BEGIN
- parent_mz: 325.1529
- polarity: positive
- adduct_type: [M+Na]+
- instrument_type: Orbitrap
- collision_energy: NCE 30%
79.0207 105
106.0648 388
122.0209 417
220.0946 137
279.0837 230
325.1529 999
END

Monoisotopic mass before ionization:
302.1630
What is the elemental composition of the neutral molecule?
C17H22N2O3
Formula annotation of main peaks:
220.0946 C10H15NNaO3+, 122.0209 C4H5NNaO2+, 106.0648 C7H8N+
State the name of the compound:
N-[(2,5-dioxopyrrolidin-1-yl)methyl]-N-phenylhexanamide
Top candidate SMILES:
CCCCCC(=O)N(CN1C(=O)CCC1=O)c1ccccc1
